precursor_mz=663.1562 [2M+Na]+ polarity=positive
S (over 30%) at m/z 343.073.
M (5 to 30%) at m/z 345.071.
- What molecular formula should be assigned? C15H16N2O4S
- MS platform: Bruker timsTOF Pro 2
- CE: 20 eV
- Collision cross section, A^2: 248.3
